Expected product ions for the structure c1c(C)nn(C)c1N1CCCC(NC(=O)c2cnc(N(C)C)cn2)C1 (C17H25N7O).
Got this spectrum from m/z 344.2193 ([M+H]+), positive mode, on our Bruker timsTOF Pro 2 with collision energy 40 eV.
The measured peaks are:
80.0380:10 83.0614:4 95.0610:82 109.0765:6 110.0720:18 122.0720:48 124.0877:13 136.0877:4 137.1078:3 149.0829:4 150.0669:100 150.1034:7 163.1112:7 178.1346:94 196.1453:3 233.1406:4
